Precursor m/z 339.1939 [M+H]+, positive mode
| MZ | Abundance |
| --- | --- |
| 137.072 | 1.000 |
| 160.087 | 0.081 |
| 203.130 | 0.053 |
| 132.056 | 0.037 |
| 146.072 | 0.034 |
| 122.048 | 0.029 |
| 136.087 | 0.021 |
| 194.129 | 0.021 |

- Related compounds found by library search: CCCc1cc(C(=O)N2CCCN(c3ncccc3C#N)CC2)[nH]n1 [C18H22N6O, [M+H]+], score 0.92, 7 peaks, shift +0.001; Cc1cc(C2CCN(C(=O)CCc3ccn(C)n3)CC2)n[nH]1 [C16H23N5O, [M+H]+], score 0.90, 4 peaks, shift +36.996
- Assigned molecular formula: C18H22N6O
- Annotated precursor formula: C18H23N6O+
- What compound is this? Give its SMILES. CC(C)c1cc(C(=O)N2CCCN(c3ncccc3C#N)CC2)n[nH]1
- What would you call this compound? 2-{4-[5-(propan-2-yl)-1H-pyrazole-3-carbonyl]-1,4-diazepan-1-yl}pyridine-3-carbonitrile
- MS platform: Bruker timsTOF Pro 2
- Collision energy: 40 eV
- Collision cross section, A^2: 181.0
